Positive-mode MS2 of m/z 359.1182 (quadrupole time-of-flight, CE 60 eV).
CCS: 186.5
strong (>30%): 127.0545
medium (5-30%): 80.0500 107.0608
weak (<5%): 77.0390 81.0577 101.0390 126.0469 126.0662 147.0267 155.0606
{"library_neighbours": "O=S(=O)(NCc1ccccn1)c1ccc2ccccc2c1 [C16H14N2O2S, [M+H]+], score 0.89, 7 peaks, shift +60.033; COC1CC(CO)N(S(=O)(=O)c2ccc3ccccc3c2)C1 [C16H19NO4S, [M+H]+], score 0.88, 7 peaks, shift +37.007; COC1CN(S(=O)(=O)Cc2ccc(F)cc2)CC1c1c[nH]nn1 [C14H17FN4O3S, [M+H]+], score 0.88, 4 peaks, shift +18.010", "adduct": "[M+H]+", "formula": "C17H18N4O3S", "fragments": "127.0545 C10H7+, 126.0469 C10H6+, 107.0608 C6H7N2+, 80.0500 C5H6N+", "smiles": "COC1CN(S(=O)(=O)c2ccc3ccccc3c2)CC1c1c[nH]nn1"}
